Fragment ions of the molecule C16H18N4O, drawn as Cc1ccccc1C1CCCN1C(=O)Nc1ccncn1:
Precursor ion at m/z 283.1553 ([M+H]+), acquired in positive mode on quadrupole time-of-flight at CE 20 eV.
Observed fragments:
# Tall
96.057, 119.050, 283.156
# Medium
122.036, 145.102, 162.129, 188.108
